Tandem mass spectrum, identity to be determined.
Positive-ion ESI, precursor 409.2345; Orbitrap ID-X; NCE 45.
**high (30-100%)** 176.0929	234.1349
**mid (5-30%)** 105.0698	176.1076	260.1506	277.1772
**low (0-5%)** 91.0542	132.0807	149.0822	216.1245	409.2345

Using [M+H]+, the arithmetic 409.2345 - 1.0073 gives 408.2272 Da for M.
Of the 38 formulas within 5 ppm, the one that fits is C22H28N6O2 (-0.4 ppm, RDBE 12).
Consistent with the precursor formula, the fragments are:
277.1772 C13H21N6O+, loss of C9H8O
260.1506 C13H18N5O+, loss of C9H11NO
234.1349 C11H16N5O+, loss of C11H13NO
216.1245 C11H14N5+, loss of C11H15NO2
176.1076 C11H14NO+, loss of C11H15N5O
176.0929 C8H10N5+, loss of C14H19NO2
105.0698 C8H9+, loss of C14H20N6O2
Fragments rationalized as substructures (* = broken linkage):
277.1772 *NCCn1ncc2c(N3CC(C)OC(C)C3)ncnc21
260.1506 *CCn1ncc2c(N3CC(C)OC(C)C3)ncnc21
234.1349 *n1ncc2c(N3CC(C)OC(C)C3)ncnc21
176.1076 *CCNC(=O)CCc1ccccc1
We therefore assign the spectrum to CC1CN(c2ncnc3c2cnn3CCNC(=O)CCc2ccccc2)CC(C)O1, a compound of formula C22H28N6O2.
Be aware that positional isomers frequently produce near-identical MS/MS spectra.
